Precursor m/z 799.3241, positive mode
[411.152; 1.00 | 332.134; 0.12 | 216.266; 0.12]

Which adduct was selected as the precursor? [2M+Na]+. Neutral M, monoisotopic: 388.1666. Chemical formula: C20H25ClN4O2. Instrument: Bruker timsTOF Pro 2. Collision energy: 60 eV. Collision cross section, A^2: 282.1.
